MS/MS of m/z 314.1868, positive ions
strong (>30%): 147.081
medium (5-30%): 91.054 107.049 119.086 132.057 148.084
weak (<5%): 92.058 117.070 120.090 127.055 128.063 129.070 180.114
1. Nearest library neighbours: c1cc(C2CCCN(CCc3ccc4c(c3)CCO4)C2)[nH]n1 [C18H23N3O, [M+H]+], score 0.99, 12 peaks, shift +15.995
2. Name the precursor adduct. [M+H]+
3. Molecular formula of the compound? C18H23N3O2
4. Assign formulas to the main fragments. 147.081 C10H11O+, 132.057 C7H6N3+, 129.070 C10H9+, 128.063 C10H8+, 119.086 C9H11+, 107.049 C7H7O+, 91.054 C7H7+
5. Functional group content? tertiary amine, benzene ring, piperidine
6. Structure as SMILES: Cc1nc(C2CCN(CCc3ccc4c(c3)CCO4)CC2)no1
7. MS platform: Bruker timsTOF Pro 2
8. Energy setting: 40 eV
9. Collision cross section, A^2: 173.3
